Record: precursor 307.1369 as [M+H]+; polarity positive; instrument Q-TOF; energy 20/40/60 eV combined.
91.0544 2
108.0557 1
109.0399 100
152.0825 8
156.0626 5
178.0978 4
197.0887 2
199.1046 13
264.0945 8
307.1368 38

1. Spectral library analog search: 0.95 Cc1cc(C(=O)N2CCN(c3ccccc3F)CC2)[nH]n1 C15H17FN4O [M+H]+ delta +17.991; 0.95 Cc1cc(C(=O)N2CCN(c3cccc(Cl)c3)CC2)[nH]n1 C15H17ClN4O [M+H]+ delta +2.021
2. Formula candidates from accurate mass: C10H22N6OS2 (-0.1 ppm), C15H16F2N4O (+1.3 ppm), C12H23ClN4OS (+4.9 ppm), C11H23N4O2PS (+5.5 ppm), C17H19FO4 (+9.4 ppm); 35 CHNOPSFCl formulas within 10 ppm
3. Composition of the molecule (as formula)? C15H16F2N4O
4. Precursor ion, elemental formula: C15H17F2N4O+
5. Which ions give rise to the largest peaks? 264.0945 C13H12F2N3O+; 199.1046 C10H13F2N2+; 178.0978 C9H12N3O+; 156.0626 C8H8F2N+; 152.0825 C7H10N3O+; 109.0399 C5H5N2O+
6. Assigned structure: c1c(C)n[nH]c1C(=O)N1CCN(c2cc(F)ccc2F)CC1
